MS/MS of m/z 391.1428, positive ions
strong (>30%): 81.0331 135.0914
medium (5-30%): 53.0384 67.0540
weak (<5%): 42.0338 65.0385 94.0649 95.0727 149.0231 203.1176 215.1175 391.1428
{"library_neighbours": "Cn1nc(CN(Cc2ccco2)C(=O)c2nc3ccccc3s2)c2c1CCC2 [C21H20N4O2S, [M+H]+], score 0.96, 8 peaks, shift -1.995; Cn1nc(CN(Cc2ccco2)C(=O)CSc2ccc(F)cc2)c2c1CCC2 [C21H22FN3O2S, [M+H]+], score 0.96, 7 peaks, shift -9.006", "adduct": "[M+H]+", "formula": "C18H22N4O4S", "smiles": "Cc1noc(C)c1S(=O)(=O)N(Cc1ccco1)Cc1nn(C)c2c1CCC2", "instrument": "Orbitrap ID-X, MSn scans merged into one pseudo-MS2", "collision_energy": "NCE 15/20/30/40/60 merged"}
